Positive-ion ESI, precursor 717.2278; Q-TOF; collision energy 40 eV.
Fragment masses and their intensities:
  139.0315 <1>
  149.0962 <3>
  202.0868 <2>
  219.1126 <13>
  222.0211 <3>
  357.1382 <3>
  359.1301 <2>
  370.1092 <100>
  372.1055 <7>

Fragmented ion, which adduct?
[2M+Na]+
Candidate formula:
C18H21NO4S
Which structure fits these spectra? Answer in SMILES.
CCOc1ccc(C(C)NC(=O)c2ccccc2S(C)(=O)=O)cc1
Compound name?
N-[1-(4-ethoxyphenyl)ethyl]-2-methanesulfonylbenzamide
